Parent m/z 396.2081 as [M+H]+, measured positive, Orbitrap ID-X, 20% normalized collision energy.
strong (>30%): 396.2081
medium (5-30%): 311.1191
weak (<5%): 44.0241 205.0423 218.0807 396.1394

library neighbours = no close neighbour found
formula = C23H26FN3O2
groups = amide; tertiary amine; benzene ring; piperidine; aryl fluoride
smiles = O=C(NCCN1CCCCC1)c1ccc2c(c1)N(C(=O)c1ccc(F)cc1)CC2
